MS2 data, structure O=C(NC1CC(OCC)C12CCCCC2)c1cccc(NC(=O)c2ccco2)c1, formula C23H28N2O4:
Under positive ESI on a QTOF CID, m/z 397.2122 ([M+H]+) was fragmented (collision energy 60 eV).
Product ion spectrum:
Product m/z = 77.0399 79.0556 93.0708 95.0138 103.0551 115.0551 130.0661 131.0502 140.0502 158.0611 186.0558 214.0509
norm. int. = 9 12 10 100 11 15 66 16 10 58 66 39
